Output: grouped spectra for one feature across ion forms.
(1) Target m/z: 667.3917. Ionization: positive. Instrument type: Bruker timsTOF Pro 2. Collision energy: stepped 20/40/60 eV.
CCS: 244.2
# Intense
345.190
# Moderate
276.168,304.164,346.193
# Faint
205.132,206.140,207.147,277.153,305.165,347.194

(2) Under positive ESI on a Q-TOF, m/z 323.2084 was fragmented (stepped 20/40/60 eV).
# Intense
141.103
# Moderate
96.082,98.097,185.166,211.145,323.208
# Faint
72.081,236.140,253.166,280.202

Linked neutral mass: 322.2012 from 667.3917 as [2M+Na]+, 322.2011 from 323.2084 as [M+H]+
Elemental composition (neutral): C16H26N4O3
Main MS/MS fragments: from the [M+H]+ precursor, 211.145 C11H19N2O2+; 185.166 C10H21N2O+; 141.103 C7H13N2O+; 98.097 C6H12N+; 96.082 C6H10N+
Which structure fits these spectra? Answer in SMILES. C(=O)(Nc1c(C)noc1C)N1CCCC(CNC(=O)C(C)C)C1
